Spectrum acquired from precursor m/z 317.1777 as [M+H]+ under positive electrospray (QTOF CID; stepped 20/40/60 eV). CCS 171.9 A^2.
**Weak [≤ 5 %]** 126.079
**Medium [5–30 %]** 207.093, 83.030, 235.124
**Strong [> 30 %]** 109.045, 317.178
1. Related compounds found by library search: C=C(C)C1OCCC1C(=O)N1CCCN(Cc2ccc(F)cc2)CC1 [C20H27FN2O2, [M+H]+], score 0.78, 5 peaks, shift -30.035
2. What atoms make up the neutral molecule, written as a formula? C17H21FN4O
3. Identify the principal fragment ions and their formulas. 109.045 C7H6F+
4. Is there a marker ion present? 109.045 = fluorobenzyl
5. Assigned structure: Fc1ccccc1CN1CCCN(c2nc(C3CC3)no2)CC1
6. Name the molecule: 1-(3-cyclopropyl-1,2,4-oxadiazol-5-yl)-4-[(2-fluorophenyl)methyl]-1,4-diazepane
